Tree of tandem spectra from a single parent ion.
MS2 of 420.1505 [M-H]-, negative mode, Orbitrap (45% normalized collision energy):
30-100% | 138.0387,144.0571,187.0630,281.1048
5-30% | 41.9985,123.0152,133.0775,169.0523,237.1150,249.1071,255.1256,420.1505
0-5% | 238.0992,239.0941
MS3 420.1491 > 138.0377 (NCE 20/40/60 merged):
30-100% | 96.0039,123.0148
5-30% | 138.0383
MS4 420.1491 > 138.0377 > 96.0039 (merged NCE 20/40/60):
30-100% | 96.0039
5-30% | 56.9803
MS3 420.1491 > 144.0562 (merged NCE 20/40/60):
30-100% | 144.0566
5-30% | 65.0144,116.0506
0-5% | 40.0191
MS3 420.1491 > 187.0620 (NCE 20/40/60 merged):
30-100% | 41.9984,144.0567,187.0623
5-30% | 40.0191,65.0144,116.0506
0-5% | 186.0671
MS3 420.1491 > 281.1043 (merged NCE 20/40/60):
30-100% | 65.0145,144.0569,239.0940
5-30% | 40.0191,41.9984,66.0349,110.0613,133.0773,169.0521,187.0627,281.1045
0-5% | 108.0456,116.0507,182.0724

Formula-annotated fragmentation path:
C22H22N5O2S- -(C15H14N4O2)-> C7H8NS- -(C2H4N)-> C5H4S-
C22H22N5O2S- -(C13H15NOS)-> C9H7N4O-
C22H22N5O2S- -(C7H9NS)-> C15H13N4O2-
Q: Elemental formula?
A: C22H23N5O2S
Q: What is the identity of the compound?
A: N-[3-(METHYLSULFANYL)PHENYL]-1-[5-(PYRIDIN-4-YL)-1H-PYRAZOLE-3-CARBONYL]PIPERIDINE-4-CARBOXAMIDE
Q: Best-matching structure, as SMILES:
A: CSc1cccc(NC(=O)C2CCN(C(=O)c3cc(-c4ccncc4)n[nH]3)CC2)c1
